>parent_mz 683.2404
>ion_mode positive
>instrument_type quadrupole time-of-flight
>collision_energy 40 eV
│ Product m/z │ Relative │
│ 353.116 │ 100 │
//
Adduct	[2M+Na]+
Formula	C15H18N6OS
